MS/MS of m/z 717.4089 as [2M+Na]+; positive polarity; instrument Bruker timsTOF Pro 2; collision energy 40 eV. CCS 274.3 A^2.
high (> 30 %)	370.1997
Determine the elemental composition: C20H29NO4
Q: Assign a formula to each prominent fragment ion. 370.1997 C20H29NNaO4+
